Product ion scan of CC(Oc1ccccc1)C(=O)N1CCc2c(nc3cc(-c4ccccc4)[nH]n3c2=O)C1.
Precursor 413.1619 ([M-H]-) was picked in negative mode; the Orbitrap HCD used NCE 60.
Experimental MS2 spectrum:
m/z 263.0941 = 1.00 = C15H11N4O-; 261.0786 = 0.09 = C15H9N4O-; 208.0772 = 0.06; 235.0880 = 0.05 = C15H11N2O-; 319.1203 = 0.05 = C18H15N4O2-
